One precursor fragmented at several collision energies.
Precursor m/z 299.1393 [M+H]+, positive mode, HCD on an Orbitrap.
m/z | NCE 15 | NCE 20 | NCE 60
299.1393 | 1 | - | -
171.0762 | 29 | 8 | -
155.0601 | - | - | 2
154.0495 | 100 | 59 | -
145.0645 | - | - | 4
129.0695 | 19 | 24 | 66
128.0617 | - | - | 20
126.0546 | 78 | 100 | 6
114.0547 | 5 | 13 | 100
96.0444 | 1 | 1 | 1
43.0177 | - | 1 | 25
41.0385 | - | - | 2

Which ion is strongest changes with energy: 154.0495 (C7H8NO3+) at the low end, 114.0547 (C5H8NO2+) at the high end.
List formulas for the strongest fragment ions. 171.0762 C7H11N2O3+, 154.0495 C7H8NO3+, 129.0695 C10H9+, 128.0617 C10H8+, 126.0546 C6H8NO2+, 114.0547 C5H8NO2+, 43.0177 C2H3O+
What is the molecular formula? C17H18N2O3
Resolved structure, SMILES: c1(C)cc(COCC(=O)N2C3CCC2c2ccccc23)no1
